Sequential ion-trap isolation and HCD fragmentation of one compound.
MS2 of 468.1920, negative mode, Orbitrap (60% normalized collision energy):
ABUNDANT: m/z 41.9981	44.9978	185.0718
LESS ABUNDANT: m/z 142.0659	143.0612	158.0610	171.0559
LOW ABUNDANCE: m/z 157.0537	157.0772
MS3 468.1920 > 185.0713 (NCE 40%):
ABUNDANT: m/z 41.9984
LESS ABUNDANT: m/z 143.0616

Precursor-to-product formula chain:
C28H26N3O4- -(C17H17NO3)-> C11H9N2O-
- Which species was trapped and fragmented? [M+HCOO]-
- Determine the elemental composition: C27H25N3O2
- Structure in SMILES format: O=C(Cn1cnc(-c2ccccc2)cc1=O)NCCC(c1ccccc1)c1ccccc1
